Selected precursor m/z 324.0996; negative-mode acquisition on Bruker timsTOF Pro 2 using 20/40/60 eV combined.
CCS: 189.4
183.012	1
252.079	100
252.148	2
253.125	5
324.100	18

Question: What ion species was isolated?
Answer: [M-H]-
Question: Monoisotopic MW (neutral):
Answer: 325.1081
Question: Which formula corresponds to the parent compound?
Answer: C16H20ClNO4
Question: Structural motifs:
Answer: carboxylic acid, amide, benzene ring, aryl chloride
Question: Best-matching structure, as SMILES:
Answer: Cc1ccc(C(=O)N(CCC(=O)O)C2CCOCC2)cc1Cl
